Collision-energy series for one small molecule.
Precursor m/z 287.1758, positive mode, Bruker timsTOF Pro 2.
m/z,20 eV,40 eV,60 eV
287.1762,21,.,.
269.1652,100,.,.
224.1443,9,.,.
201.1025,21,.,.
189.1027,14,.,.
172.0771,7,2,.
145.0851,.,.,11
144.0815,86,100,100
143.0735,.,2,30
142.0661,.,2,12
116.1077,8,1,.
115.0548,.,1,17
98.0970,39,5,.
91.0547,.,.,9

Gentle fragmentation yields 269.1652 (C17H21N2O+) as the main ion, while stronger fragmentation makes 144.0815 (C10H10N+) the main ion.
Adduct: [M+H]+
Formula: C17H22N2O2
Smiles: Cc1ccc2c(CC(=O)NCC3CCCC3O)c[nH]c2c1
Name: N-[(2-hydroxycyclopentyl)methyl]-2-(6-methyl-1H-indol-3-yl)acetamide
